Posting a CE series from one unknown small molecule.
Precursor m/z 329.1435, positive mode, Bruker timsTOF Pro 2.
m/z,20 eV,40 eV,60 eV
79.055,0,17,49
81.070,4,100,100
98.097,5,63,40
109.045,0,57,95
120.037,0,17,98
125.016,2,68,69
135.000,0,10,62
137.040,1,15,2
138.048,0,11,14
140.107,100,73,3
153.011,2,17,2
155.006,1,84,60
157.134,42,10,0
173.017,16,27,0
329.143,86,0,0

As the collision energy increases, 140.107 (C8H14NO+) gives way to 81.070 (C6H9+) as the dominant ion.
ADDUCT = [M+H]+
FRAGMENTS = 173.017 C8H7ClFO+, 157.134 C8H17N2O+, 155.006 C8H5ClF+, 153.011 C8H6ClO+, 140.107 C8H14NO+, 137.040 C8H6FO+, 135.000 C8H4Cl+, 125.016 C7H6Cl+
FORMULA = C16H22ClFN2O2
SMILES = CC(=O)NC1CCC(NC(CO)c2ccc(Cl)c(F)c2)CC1
